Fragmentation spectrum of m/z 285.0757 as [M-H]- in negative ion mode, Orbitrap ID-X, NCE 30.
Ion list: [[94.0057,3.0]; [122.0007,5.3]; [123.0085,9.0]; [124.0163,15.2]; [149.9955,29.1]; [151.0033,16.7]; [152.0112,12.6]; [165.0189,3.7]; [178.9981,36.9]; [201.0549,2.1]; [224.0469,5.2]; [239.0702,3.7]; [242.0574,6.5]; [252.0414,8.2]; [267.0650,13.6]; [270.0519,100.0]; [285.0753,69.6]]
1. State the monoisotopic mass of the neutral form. 286.0841
2. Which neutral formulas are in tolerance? C9H11FN6O4 (+1.4 ppm), C10H19ClO7 (+3.7 ppm), C16H14O5 (-4.0 ppm); 21 CHNOPSFCl formulas within 5 ppm
3. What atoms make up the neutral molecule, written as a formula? C16H14O5
4. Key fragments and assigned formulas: 270.0519 C15H10O5-; 267.0650 C16H11O4-; 178.9981 C8H3O5-; 152.0112 C7H4O4-; 151.0033 C7H3O4-; 149.9955 C7H2O4-; 124.0163 C6H4O3-; 123.0085 C6H3O3-
5. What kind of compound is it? Phenylpropanoids and polyketides > Flavonoids > O-methylated flavonoids
6. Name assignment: 7-Hydroxy-6-methoxydihydroflavonol
7. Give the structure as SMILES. c1cccc(C2Oc3cc(O)c(OC)cc3C(=O)C2O)c1
